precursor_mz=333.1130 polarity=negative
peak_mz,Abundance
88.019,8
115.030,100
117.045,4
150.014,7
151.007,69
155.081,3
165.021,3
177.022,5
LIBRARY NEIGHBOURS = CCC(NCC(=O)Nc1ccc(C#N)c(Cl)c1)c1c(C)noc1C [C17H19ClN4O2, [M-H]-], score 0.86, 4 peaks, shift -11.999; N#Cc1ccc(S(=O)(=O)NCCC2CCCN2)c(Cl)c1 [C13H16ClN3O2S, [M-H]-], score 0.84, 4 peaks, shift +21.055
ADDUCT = [M-H]-
FORMULA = C16H19ClN4O2
FRAGMENTS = 177.022 C9H6ClN2-; 151.007 C7H4ClN2-; 150.014 C8H5ClN-; 115.030 C7H3N2-; 88.019 C6H2N-
RDBE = 9
SMILES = N#Cc1ccc(N2CCN(C3(C(N)=O)CCOC3)CC2)cc1Cl
NAME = 3-[4-(3-chloro-4-cyanophenyl)piperazin-1-yl]oxolane-3-carboxamide
INSTRUMENT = Bruker timsTOF Pro 2
COLLISION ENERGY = 60 eV
CCS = 181.3
